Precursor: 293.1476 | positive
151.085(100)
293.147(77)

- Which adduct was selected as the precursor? [M+Na]+
- Computed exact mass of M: 270.1580
- Which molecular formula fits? C13H22N2O4
- 2D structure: CNC(=O)C1CCCN1C(=O)CC(C)(C)CC(=O)O
- MS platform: Bruker timsTOF Pro 2
- Which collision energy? 20 eV
- CCS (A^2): 165.4
